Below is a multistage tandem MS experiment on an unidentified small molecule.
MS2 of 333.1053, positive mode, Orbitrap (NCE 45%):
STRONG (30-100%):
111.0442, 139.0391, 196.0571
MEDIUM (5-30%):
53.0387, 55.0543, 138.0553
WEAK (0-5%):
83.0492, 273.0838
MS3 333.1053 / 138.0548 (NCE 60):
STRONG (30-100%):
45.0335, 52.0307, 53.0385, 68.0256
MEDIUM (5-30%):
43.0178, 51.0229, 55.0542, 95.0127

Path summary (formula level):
C17H15F2N2O3+, minus C10H7F2NO gives C7H8NO2+
PRECURSOR_TYPE:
[M+H]+
What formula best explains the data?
C17H14F2N2O3
Class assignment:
Haloquinolines
State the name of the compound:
N-(6,8-difluoro-2-methylquinolin-4-yl)-5-(methoxymethyl)furan-2-carboxamide
Translate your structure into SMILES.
COCc1ccc(C(=O)Nc2cc(C)nc3c(F)cc(F)cc23)o1
